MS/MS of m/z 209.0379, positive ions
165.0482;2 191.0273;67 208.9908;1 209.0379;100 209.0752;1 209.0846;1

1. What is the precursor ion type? [M+H]+
2. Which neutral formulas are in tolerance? C9H8N2O2S (-0.1 ppm), C8H10ClFO3 (+1.8 ppm), C9H5F5 (-2.5 ppm), C7H10FO4P (+2.6 ppm); 5 CHNOPSFCl formulas within 5 ppm
3. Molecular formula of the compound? C9H8N2O2S
4. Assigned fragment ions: 191.0273 C9H7N2OS+
5. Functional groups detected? carboxylic acid; thiazole
6. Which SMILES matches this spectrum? Cc1nc(-c2c[nH]c(C(=O)O)c2)cs1
7. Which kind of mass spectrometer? Orbitrap ID-X
8. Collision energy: NCE 15
